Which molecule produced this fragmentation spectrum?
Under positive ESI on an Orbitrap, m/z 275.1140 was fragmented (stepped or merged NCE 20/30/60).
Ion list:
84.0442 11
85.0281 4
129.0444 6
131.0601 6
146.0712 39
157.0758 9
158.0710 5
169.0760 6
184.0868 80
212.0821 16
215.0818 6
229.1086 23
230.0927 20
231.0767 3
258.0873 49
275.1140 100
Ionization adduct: [M+H]+. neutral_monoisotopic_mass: 274.1066. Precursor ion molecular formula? C13H15N4O3+. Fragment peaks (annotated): 258.0873 C13H12N3O3+, 230.0927 C12H12N3O2+, 229.1086 C12H13N4O+, 184.0868 C11H10N3+, 146.0712 C8H8N3+. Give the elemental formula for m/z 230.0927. C12H12N3O2+. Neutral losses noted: H3N (ammonia) to 258.0873; CH3NO (formamide (or NH3 + CO)) to 230.0927; CH2O2 (formic acid (or H2O + CO)) to 229.1086; C5H7NO3 (pyroglutamic acid) to 146.0712. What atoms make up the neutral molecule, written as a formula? C13H14N4O3. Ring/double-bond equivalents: 9. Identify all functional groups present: carboxylic acid, amide, aniline nitrogen, benzene ring, pyrimidine. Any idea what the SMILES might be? NC(=O)CCC(Nc1ncnc2ccccc12)C(=O)O.
